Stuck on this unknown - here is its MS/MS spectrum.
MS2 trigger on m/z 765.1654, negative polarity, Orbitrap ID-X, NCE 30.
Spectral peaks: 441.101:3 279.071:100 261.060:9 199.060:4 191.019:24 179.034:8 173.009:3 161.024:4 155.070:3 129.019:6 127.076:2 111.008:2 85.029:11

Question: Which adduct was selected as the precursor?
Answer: [M-H]-
Question: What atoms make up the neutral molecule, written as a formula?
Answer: C37H34O18
Question: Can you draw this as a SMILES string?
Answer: C(=Cc1ccc(O)c(O)c1)C(=O)OC(C(OC(=O)C=Cc1ccc(O)c(O)c1)C(=O)O)C(OC(=O)C=Cc1ccc(O)c(O)c1)C(OC(=O)C(C)C)C(=O)O
